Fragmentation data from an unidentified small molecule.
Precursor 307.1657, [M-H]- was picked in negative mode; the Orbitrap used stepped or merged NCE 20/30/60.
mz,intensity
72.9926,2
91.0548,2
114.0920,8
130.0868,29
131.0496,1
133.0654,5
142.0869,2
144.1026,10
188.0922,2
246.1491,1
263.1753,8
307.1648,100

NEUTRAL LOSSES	CO2 (carbon dioxide) to 263.1753
FORMULA	C16H24N2O4
RDBE	6
GROUPS	carboxylic acid, amide, alcohol, primary amine, benzene ring
SMILES	CC(C)CC(NC(=O)C(O)C(N)Cc1ccccc1)C(=O)O
NAME	Bestatin
MAIN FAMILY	Streptomycetaceae
